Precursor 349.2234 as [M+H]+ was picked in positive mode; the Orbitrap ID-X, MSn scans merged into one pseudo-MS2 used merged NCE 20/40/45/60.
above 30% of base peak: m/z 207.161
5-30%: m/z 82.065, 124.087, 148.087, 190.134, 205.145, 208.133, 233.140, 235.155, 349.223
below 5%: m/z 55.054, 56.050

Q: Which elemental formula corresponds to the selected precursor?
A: C18H29N4O3+
Q: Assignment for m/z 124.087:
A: C6H10N3+
Q: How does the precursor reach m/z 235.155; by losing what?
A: C6H10O2
Q: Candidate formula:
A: C18H28N4O3
Q: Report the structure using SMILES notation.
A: O=C(C(O)C1CCOCC1)N1CCC(c2nnc3n2CCCC3)CC1
